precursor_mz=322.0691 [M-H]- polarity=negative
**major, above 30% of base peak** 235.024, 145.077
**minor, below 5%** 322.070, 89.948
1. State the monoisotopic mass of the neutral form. 323.0762
2. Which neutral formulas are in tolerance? C14H17N3O2S2 (+0.5 ppm), C9H12F3N7OS (-3.8 ppm), C8H15Cl2N9O (-4.0 ppm), C8H17ClF3N5OS (-9.5 ppm); 74 CHNOPSFCl formulas within 10 ppm
3. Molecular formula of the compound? C14H17N3O2S2
4. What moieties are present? ester, aniline nitrogen, thioether, benzene ring
5. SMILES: CCOC(=O)CSc1nnc(Nc2cccc(C)c2C)s1
6. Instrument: Bruker timsTOF Pro 2
7. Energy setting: stepped 20/40/60 eV
8. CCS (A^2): 177.1
